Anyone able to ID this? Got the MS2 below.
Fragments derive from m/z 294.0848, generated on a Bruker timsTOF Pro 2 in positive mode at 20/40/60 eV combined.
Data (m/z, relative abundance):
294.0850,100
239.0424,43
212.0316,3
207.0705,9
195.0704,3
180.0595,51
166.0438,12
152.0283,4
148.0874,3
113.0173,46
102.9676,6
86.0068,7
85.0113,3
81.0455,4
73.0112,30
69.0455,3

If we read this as [M+H]+, the neutral should be 294.0848 - 1.0073 = 293.0775 Da.
Mass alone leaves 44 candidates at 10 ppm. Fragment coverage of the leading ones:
C12H15N5S2 +2.2 ppm, 100%
C11H17ClFN3OS +3.5 ppm, 100%
C9H13F2N5O2S +5.9 ppm, 100%
Parsimony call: C12H15N5S2 (+2.2 ppm, RDBE 8) beats C9H13F2N5O2S, which covers the fragments equally but needs more heteroatom kinds.
Explained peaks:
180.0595 C8H10N3S+, loss of C4H6N2S
166.0438 C7H8N3S+, loss of C5H8N2S
152.0283 C6H6N3S+, loss of C6H10N2S
113.0173 C4H5N2S+, loss of C8H11N3S
Explained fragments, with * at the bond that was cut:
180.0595 *Sc1nnc(C2CC2)n1CC=C
152.0283 *Cn1c(S*)nnc1C1CC1
113.0173 *c1nc(CC)ns1
Conclusion: 5-{[5-cyclopropyl-4-(prop-2-en-1-yl)-4H-1,2,4-triazol-3-yl]sulfanyl}-3-ethyl-1,2,4-thiadiazole, C12H15N5S2, s1nc(CC)nc1Sc1nnc(C2CC2)n1CC=C.
